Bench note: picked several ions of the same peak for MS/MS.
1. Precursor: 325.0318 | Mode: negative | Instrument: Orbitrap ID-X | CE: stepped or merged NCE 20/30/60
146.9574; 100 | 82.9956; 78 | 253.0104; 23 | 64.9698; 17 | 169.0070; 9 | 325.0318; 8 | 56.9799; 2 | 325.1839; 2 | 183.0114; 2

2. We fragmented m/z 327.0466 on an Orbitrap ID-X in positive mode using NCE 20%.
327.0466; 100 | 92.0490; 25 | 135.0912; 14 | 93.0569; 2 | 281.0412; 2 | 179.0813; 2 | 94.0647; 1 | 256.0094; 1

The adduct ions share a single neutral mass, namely 326.0391 from 325.0318 as [M-H]-; 326.0393 from 327.0466 as [M+H]+.
1. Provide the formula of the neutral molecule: C13H14N2O4S2
2. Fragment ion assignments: from the [M-H]- precursor, 253.0104 C10H9N2O2S2-; 169.0070 C6H5N2O2S-; 146.9574 C4H3O2S2-; 82.9956 C4H3S-; 64.9698 HO2S-
3. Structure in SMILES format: CC(C(=O)O)N(Cc1cccnc1)S(=O)(=O)c1ccsc1
